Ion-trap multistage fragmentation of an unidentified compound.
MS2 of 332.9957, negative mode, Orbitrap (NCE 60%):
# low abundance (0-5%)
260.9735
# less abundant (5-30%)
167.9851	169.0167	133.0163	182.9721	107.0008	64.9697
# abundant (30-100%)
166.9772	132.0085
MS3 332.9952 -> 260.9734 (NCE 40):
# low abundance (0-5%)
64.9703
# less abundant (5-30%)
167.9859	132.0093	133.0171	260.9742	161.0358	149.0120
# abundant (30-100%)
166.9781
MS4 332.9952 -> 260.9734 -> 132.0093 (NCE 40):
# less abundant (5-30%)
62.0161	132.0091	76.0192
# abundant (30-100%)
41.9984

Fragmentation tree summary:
C11H10ClN2O6S- -(C3H4O2)-> C8H6ClN2O4S- -(CH4ClNO2S)-> C7H2NO2-
1. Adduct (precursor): [M-H]-
2. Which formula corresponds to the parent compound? C11H11ClN2O6S
3. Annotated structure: C(CC(=O)O)N(C)S(=O)(=O)c1cc2oc(=O)[nH]c2cc1Cl
